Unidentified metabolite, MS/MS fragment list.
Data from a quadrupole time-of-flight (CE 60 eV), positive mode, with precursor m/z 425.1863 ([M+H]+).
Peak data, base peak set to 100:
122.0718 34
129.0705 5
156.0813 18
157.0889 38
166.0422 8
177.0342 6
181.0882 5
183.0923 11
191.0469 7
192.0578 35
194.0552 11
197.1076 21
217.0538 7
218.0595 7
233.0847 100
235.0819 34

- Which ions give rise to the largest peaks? 233.0847 C13H14ClN2+; 217.0538 C12H10ClN2+; 197.1076 C13H13N2+; 183.0923 C12H11N2+; 181.0882 C13H11N+; 122.0718 C6H8N3+
- Loss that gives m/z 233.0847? C9H12N4O
- Predicted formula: C22H25ClN6O
- Can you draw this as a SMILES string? Cc1ccc(-n2nc(C)c(CC(=O)N3CCN(c4ncccn4)CC3)c2C)cc1Cl
